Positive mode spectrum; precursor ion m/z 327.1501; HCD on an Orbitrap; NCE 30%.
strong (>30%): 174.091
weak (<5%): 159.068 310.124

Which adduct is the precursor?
[M+H]+
Mass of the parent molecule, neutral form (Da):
326.1431
Ion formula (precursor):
C19H20FN2O2+
Interpreted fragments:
174.091 C11H12NO+
Which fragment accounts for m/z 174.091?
C11H12NO+
Product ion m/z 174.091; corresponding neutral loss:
C8H8FNO
Which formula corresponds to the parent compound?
C19H19FN2O2
Count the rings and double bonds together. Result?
11
Key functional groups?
amide, methoxy, benzene ring, indole, aryl fluoride
Translate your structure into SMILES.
COc1ccc2[nH]cc(CCNC(=O)Cc3ccc(F)cc3)c2c1
